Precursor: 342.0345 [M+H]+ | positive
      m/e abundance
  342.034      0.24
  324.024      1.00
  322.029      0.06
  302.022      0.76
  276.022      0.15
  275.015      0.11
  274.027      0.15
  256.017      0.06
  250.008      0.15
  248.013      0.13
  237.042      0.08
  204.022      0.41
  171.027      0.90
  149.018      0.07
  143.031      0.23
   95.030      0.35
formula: C15H10ClF2NO4
fragments: 324.024 C15H9ClF2NO3+; 302.022 C15H9ClNO4+; 171.027 C8H5F2O2+
groups: carboxylic acid, amide, benzene ring, aryl chloride
name: 2-chloro-5-[3-(difluoromethoxy)benzamido]benzoic acid
smiles: c1(C(=O)Nc2ccc(Cl)c(C(=O)O)c2)cccc(OC(F)F)c1
instrument: Bruker timsTOF Pro 2
collision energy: stepped 20/40/60 eV
ccs: 179.2
